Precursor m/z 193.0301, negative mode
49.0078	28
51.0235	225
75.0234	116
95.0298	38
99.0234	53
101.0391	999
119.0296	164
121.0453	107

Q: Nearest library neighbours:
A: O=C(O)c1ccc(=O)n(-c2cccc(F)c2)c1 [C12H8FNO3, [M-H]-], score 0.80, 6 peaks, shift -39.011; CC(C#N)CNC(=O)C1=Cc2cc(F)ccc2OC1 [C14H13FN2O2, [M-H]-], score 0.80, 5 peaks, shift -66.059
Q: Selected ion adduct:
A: [M-H]-
Q: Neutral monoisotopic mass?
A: 194.0379
Q: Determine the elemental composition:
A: C10H7FO3
Q: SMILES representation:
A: Cc1c(C(=O)O)oc2c(F)cccc12
Q: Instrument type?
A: Orbitrap ID-X
Q: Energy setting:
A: NCE 60%
